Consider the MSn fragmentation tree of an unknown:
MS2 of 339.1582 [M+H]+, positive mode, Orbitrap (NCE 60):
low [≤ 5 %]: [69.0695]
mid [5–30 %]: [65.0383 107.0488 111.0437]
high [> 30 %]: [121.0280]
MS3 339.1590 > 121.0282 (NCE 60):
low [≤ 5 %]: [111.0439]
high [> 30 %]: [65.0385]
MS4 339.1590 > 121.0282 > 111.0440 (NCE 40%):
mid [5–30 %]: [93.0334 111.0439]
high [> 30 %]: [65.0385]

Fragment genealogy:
C21H23O4+ -(C14H18O2)-> C7H5O2+
formula	C21H22O4
class	Linear 1,3-diarylpropanoids
smiles	C=C(C)C(C)c1cc(C=CC(=O)c2ccc(O)cc2)c(OC)cc1O
name	Licochalcone E
